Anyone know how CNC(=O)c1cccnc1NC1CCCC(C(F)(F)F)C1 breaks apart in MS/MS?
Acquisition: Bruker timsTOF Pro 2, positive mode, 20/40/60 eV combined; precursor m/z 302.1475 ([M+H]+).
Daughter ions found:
mass|intensity|ion
91.055|4|
93.045|41|C5H5N2+
103.031|3|
109.045|11|C7H6F+
111.061|9|C7H8F+
121.040|81|C6H5N2O+
123.056|3|C6H7N2O+
131.067|4|C7H9F2+
152.082|19|C7H10N3O+
157.076|7|C10H9N2+
183.092|6|C12H11N2+
253.095|33|C13H12F3N2+
271.106|42|C13H14F3N2O+
302.148|100|C14H19F3N3O+
CCS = 168.7
